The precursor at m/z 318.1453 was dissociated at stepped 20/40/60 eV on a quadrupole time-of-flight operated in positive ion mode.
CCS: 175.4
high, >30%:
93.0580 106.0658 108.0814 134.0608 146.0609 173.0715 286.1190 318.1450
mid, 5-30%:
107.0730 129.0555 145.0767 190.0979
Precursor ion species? [M+H]+
Which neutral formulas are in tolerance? C16H19N3O4 (+1.5 ppm), C14H21F2N3OS (+2.2 ppm), C19H18F3N (-3.5 ppm), C15H24ClNO4 (-4.3 ppm), C10H20N7O3P (+4.7 ppm); 42 CHNOPSFCl formulas within 10 ppm
So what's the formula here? C16H19N3O4
Assign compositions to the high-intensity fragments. 286.1190 C15H16N3O3+, 146.0609 C9H8NO+, 134.0608 C8H8NO+, 108.0814 C7H10N+, 93.0580 C6H7N+
Neutral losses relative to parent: CH4O (methanol) to 286.1190
In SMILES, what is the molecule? COC(=O)CC(C)c1nc(CC(=O)N(C)c2ccccc2)no1
